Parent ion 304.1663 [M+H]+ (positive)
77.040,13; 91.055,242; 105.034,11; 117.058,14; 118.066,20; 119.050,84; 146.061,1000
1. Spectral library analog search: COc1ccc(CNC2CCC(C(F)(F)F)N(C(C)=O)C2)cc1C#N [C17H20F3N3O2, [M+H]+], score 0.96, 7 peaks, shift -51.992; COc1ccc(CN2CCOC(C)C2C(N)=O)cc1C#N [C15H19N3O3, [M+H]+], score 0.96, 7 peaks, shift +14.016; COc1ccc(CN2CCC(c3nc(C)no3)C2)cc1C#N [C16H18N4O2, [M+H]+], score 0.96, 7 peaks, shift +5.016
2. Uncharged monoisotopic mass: 303.1583
3. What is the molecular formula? C16H21N3O3
4. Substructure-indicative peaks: 91.055 = benzyl/tropylium
5. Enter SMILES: COCC1(C(N)=O)CCCN1Cc1ccc(OC)c(C#N)c1
6. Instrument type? Bruker timsTOF Pro 2
7. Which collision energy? 40 eV
8. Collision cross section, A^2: 177.1
